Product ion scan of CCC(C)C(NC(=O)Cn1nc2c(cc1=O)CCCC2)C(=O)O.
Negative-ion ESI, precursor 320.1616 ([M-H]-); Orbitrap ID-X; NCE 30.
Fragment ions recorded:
+++ >30%: 130.086, 320.159 | ++ 5-30%: 141.102, 149.071, 156.065, 139.087, 191.081, 163.086, 41.998, 134.060 | + <5%: 136.075, 120.081
